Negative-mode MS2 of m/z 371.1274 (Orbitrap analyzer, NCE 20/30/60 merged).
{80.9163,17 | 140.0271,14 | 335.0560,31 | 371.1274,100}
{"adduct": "[M-H]-", "neutral_mass": "372.1353", "formula": "C19H21ClN4O2", "fragments": "140.0271 C7H7ClN-", "smiles": "CNc1ccc(Cl)c(C(=O)NC2CCN(C(=O)c3ccncc3)CC2)c1"}
